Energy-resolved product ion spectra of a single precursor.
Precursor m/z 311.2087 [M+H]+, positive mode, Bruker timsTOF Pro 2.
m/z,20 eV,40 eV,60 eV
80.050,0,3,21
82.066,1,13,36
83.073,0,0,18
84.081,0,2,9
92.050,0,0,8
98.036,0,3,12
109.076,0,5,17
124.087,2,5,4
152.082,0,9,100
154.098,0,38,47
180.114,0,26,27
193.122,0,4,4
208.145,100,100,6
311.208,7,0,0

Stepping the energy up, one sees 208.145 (C11H18N3O+) lose its lead to 152.082 (C7H10N3O+).
FRAGMENTS	208.145 C11H18N3O+; 180.114 C9H14N3O+; 154.098 C7H12N3O+; 152.082 C7H10N3O+; 109.076 C6H9N2+; 98.036 C3H4N3O+; 83.073 C5H9N+; 82.066 C5H8N+
FORMULA	C15H26N4O3
SMILES	CCOC(=O)N(C)C1CCN(c2noc(C(C)(C)C)n2)CC1
